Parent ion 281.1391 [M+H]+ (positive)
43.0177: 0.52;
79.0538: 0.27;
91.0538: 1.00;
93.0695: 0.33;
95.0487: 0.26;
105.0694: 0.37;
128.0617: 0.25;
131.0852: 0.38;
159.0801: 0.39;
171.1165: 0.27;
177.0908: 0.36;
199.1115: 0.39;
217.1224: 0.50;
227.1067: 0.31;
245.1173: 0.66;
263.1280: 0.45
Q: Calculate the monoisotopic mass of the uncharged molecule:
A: 280.1311
Q: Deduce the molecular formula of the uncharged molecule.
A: C15H20O5
Q: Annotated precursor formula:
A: C15H21O5+
Q: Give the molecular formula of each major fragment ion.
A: 245.1173 C15H17O3+, 217.1224 C14H17O2+, 43.0177 C2H3O+
Q: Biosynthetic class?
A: Terpenoids > Sesquiterpenoids > Arteminisin
Q: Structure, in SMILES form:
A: C=C1C(=O)OC2OC3(C)CCC4C(C)CCC1C24OO3
Q: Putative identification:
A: Artemisitene
Q: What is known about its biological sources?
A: Artemisia carvifolia, Artemisia apiacea, Artemisia annua
Q: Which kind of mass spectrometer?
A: Orbitrap ID-X
Q: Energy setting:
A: merged NCE 15/20/60
